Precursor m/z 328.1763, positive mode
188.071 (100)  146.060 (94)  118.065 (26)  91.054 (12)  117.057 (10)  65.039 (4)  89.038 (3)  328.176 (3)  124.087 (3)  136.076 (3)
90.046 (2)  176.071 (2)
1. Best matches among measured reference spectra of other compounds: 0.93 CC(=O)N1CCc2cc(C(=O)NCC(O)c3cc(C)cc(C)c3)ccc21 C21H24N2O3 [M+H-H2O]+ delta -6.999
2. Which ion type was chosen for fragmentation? [M+H]+
3. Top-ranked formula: C17H21N5O2
4. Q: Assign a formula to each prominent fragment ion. 188.071 C11H10NO2+; 146.060 C9H8NO+; 118.065 C8H8N+; 117.057 C8H7N+; 91.054 C7H7+; 89.038 C7H5+
5. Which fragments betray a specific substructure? 91.054 = benzyl/tropylium
6. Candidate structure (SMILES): CCc1nc(C(C)NC(=O)c2ccc3c(c2)CCN3C(C)=O)n[nH]1
7. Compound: 1-acetyl-N-[1-(5-ethyl-1H-1,2,4-triazol-3-yl)ethyl]-2,3-dihydro-1H-indole-5-carboxamide
8. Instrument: Orbitrap ID-X, MSn scans merged into one pseudo-MS2
9. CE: NCE 20/30/40/60 merged
